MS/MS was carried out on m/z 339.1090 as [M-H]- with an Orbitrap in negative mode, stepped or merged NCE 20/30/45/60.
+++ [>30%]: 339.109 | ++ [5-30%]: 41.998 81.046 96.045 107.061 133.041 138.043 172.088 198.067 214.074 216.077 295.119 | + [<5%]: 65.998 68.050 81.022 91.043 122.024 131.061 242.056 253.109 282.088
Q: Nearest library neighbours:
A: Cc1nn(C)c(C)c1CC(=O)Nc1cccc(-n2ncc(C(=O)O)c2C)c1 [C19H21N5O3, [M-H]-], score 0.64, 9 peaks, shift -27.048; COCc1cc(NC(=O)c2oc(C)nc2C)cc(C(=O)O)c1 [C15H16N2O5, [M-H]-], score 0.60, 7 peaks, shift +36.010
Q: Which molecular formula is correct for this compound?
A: C17H16N4O4
Q: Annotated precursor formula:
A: C17H15N4O4-
Q: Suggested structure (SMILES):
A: Cc1noc(C)c1C(=O)Nc1cccc(-n2ncc(C(=O)O)c2C)c1
